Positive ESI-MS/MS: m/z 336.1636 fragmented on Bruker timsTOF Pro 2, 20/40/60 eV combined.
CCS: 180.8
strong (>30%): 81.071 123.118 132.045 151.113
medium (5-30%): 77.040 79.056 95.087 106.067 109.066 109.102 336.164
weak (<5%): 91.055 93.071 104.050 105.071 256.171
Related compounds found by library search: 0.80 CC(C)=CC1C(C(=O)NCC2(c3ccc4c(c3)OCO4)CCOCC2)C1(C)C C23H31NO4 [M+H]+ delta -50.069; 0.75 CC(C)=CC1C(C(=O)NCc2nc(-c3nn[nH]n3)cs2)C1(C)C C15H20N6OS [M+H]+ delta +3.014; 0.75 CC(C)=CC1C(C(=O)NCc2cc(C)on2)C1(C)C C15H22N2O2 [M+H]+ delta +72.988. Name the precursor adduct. [M+H]+. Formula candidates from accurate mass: C18H25NO3S (+2.4 ppm), C14H24F2N3O2P (-3.3 ppm), C8H23F2N7O3S (+3.6 ppm); 35 CHNOPSFCl formulas within 10 ppm. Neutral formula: C18H25NO3S. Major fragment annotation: 151.113 C10H15O+, 132.045 C8H6NO+, 123.118 C9H15+. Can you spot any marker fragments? 77.040 = phenyl. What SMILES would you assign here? CC(C)=CC1C(C(=O)Nc2ccccc2CS(C)(=O)=O)C1(C)C.
